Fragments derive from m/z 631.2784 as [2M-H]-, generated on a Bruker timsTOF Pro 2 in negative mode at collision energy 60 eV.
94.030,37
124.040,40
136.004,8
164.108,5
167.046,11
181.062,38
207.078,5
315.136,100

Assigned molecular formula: C17H20N2O4. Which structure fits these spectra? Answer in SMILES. COc1cc(=O)[nH]cc1C(=O)N(C)C(C)Cc1ccc(O)cc1.
